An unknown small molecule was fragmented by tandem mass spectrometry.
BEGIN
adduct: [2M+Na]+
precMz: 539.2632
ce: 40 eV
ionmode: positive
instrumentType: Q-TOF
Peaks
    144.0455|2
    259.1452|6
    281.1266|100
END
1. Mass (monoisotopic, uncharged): 258.1368
2. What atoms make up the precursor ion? C30H36N4NaO4+
3. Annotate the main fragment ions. 281.1266 C15H18N2NaO2+
4. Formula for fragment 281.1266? C15H18N2NaO2+
5. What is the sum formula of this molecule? C15H18N2O2
6. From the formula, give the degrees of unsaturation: 8
7. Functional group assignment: amide; methoxy; benzene ring; indole; pyrrolidine
8. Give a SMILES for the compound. COCC1CCCN1C(=O)c1cccc2cc[nH]c12
9. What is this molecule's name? 7-[2-(methoxymethyl)pyrrolidine-1-carbonyl]-1H-indole
